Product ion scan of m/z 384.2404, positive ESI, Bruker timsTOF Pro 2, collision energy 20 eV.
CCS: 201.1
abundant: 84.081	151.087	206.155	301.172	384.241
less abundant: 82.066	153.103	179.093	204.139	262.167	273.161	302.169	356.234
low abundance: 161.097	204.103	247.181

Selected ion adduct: [M+H]+. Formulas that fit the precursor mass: C15H35Cl2N7 (+0.1 ppm), C21H29N5O2 (+2.6 ppm), C16H30ClN9 (+4.8 ppm), C19H39Cl2NO2 (-6.9 ppm), C14H34N5O5P (+8.8 ppm); 35 CHNOPSFCl formulas within 10 ppm. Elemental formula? C21H29N5O2. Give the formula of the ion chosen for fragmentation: C21H30N5O2+. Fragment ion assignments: 262.167 C13H20N5O+; 206.155 C13H20NO+; 179.093 C8H11N4O+; 84.081 C5H10N+; 82.066 C5H8N+. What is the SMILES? Cc1cccc(C)c1OC1CCN(C(=O)c2cn(C3CCNCC3)nn2)CC1. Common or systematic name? 4-(2,6-dimethylphenoxy)-1-[1-(piperidin-4-yl)-1H-1,2,3-triazole-4-carbonyl]piperidine.
